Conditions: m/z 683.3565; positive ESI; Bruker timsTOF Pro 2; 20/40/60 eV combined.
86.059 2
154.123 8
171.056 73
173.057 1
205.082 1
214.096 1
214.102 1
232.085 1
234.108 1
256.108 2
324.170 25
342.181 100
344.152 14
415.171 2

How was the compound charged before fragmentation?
[2M+H]+
Which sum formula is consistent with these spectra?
C19H23N3O3
IHD?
10
Compound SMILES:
O=C(c1ccc(-n2cccn2)cc1)N1CCOCC1C1CCCC1O
